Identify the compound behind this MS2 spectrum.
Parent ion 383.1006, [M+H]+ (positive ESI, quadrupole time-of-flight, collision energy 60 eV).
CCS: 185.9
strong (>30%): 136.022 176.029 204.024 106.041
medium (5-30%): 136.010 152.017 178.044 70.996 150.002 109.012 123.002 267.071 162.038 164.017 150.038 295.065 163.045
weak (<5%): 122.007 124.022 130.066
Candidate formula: C19H18N4OS2. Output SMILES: Cc1nc(-c2ncccn2)sc1C(=O)N1CC(C)CSc2ccccc21.
